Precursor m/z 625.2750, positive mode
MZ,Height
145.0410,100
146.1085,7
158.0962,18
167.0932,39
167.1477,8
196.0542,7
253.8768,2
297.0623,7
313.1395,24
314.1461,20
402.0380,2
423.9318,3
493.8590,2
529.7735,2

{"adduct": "[2M+H]+", "formula": "C15H16N6O2", "fragments": "313.1395 C15H17N6O2+; 167.0932 C7H11N4O+; 145.0410 C8H5N2O+", "smiles": "COC1CC(c2ncn[nH]2)N(C(=O)c2cccc3[nH]ncc23)C1", "instrument": "Bruker timsTOF Pro 2", "collision_energy": "60 eV", "ccs": "258.7"}
